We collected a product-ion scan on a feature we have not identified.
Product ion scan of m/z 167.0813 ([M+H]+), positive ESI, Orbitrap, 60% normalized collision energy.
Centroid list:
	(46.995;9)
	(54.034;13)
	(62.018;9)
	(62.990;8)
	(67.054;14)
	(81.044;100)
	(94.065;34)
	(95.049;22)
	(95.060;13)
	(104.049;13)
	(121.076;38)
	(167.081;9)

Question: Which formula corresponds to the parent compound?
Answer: C8H10N2O2
Question: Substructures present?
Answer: carboxylic acid; imidazole
Question: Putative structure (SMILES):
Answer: O=C(O)C1CCn2cncc2C1
